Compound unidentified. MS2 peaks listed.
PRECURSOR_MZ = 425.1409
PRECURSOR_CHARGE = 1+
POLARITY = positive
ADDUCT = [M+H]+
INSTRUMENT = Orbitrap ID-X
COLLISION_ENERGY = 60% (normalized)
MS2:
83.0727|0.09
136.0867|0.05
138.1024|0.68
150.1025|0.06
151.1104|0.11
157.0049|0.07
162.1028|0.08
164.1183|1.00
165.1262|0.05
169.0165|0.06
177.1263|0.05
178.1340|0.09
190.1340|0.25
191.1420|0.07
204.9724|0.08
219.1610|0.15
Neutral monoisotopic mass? 424.1336
Ion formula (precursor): C19H26ClN4O3S+
Which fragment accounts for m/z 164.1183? C9H14N3+
Loss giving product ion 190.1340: C8H10ClNO3S
Deduce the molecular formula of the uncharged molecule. C19H25ClN4O3S
functional_groups: methoxy; sulfonamide; benzene ring; piperidine; aryl chloride
Enter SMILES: COc1ccc(S(=O)(=O)N2CCCC(c3nnc4n3CCCCC4)C2)cc1Cl
